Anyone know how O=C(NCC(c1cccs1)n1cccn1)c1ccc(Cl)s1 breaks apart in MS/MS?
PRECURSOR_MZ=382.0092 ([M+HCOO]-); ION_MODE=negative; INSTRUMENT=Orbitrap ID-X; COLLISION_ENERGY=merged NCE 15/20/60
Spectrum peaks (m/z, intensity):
**abundant** 336.004 [C14H11ClN3OS2-], 116.956 [C4H2ClS-]
**less abundant** 80.980 [C4HS-], 67.030 [C3H3N2-], 44.998, 41.998 [CNO-]
